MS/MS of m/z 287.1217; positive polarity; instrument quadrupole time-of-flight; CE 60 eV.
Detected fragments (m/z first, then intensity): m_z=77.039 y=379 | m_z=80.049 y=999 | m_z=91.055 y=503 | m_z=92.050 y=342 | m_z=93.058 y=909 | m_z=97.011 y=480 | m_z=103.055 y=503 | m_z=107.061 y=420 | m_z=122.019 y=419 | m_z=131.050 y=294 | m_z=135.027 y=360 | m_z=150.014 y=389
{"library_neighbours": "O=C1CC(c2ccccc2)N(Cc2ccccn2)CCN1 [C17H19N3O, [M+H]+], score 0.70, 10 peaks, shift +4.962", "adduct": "[M+H]+", "formula": "C16H18N2OS", "fragments": "122.019 C7H6S+; 107.061 C6H7N2+; 97.011 C5H5S+; 93.058 C6H7N+; 80.049 C5H6N+", "groups": "amide; pyridine; thiophene", "smiles": "Cc1ccc(C2CC2C(=O)N(C)Cc2ccncc2)s1", "name": "N-methyl-2-(5-methylthiophen-2-yl)-N-[(pyridin-4-yl)methyl]cyclopropane-1-carboxamide"}
